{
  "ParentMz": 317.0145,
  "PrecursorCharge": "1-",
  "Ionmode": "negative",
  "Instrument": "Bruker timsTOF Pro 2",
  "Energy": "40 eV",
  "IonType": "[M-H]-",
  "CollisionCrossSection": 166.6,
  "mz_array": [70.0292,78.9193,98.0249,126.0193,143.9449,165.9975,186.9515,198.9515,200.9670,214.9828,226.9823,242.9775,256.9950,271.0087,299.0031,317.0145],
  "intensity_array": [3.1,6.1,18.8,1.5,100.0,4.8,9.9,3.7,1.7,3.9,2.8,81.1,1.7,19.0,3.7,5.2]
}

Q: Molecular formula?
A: C11H15BrN2O4
Q: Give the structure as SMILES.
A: CCn1cc(Br)cc1C(=O)NCC(C)(O)C(=O)O
Q: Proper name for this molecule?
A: 3-[(4-bromo-1-ethyl-1H-pyrrol-2-yl)formamido]-2-hydroxy-2-methylpropanoic acid
